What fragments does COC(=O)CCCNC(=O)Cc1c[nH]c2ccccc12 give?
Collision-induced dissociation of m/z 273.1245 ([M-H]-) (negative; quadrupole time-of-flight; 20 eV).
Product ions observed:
strong (>30%): 273.1242 [C15H17N2O3-] 241.0981 [C14H13N2O2-]
medium (5-30%): 84.0450 [C4H6NO-] 156.0451 [C10H6NO-] 102.0558 [C4H8NO2-] 130.0673 [C9H8N-] 128.0498 [C9H6N-]
